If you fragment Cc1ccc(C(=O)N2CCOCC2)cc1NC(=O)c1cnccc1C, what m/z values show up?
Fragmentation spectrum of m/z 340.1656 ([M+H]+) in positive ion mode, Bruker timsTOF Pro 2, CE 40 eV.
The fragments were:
92.050	61 [C6H6N+]
93.057	42 [C6H7N+]
120.045	643 [C7H6NO+]
135.044	21
197.107	26 [C13H13N2+]
198.092	88
207.092	34 [C14H11N2+]
210.085	99
225.103	434 [C14H13N2O+]
235.087	148 [C15H11N2O+]
251.083	27 [C15H11N2O2+]
253.098	999 [C15H13N2O2+]
Ion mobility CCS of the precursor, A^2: 180.8
